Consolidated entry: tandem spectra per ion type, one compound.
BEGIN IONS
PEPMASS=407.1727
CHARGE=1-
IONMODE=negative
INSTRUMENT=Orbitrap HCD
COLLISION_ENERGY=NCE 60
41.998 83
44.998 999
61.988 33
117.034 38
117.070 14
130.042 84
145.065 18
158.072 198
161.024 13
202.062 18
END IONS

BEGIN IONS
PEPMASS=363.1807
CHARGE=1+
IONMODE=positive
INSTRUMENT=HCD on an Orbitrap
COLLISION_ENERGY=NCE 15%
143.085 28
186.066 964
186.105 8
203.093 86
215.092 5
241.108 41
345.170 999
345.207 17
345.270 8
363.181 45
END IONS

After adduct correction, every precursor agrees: 362.1745 from 407.1727 as [M+HCOO]-; 362.1734 from 363.1807 as [M+H]+.
Formula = C21H22N4O2
Fragments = from the [M+HCOO]- precursor, 158.072 C9H8N3-, 117.034 C8H5O-, 41.998 CNO-
Smiles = n1cccc(-c2nn(C)cc2C(=O)NCC2(C(O)c3ccccc3)CC2)c1
